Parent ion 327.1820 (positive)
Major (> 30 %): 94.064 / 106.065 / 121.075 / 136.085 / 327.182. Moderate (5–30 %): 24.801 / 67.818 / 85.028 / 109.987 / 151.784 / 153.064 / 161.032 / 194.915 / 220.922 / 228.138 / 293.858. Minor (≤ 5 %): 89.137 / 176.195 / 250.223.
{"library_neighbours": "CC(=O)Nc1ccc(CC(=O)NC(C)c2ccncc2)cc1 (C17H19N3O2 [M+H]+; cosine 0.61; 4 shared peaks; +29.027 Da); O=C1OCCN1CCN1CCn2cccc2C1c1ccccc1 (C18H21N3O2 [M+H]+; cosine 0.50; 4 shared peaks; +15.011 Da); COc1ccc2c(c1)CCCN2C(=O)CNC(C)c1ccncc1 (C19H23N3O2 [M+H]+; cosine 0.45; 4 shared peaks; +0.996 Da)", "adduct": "[M+H]+", "neutral_mass": "326.1743", "candidate_formulas": "C18H22N4O2 (+1.4 ppm), C17H26O6 (+5.5 ppm), C16H32Cl2O2 (-9.8 ppm); 34 CHNOPSFCl formulas within 10 ppm", "formula": "C18H22N4O2", "fragments": "136.085 C7H10N3+, 121.075 C7H9N2+, 106.065 C7H8N+, 94.064 C6H8N+, 85.028 C4H5O2+", "smiles": "C1CNC(C(=O)NCc2ccc(N(C)C)nc2)c2ccccc2O1", "instrument": "Bruker timsTOF Pro 2", "collision_energy": "stepped 20/40/60 eV", "ccs": "248.6"}
